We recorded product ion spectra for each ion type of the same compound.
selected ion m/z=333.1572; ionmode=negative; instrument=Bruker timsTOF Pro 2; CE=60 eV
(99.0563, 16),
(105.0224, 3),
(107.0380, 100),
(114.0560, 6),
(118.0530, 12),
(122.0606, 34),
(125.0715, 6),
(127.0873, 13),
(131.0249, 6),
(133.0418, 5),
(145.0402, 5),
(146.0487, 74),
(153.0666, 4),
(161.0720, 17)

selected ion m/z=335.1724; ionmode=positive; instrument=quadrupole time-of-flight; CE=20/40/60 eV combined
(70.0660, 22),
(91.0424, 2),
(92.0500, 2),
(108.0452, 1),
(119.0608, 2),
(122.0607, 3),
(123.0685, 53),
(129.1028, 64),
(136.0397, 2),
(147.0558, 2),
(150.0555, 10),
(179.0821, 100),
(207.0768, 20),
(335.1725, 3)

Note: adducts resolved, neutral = 334.1645 from 333.1572 as [M-H]-; 334.1651 from 335.1724 as [M+H]+.
Formula: C16H22N4O4
Fragments: from the [M+H]+ precursor, 207.0768 C10H11N2O3+; 179.0821 C9H11N2O2+; 150.0555 C8H8NO2+; 129.1028 C6H13N2O+; 70.0660 C4H8N+
Smiles: CNC(=O)C1CCCN1C(=O)CNC(=O)c1cc(C)nc(OC)c1
